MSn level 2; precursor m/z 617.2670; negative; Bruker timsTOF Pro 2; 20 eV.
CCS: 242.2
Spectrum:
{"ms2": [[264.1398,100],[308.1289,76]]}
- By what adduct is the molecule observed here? [2M-H]-
- Top-ranked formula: C19H19NO3
- Assigned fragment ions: 308.1289 C19H18NO3-, 264.1398 C18H18NO-
- Annotated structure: CC1Cc2ccccc2CN1C(=O)c1cccc(CC(=O)O)c1
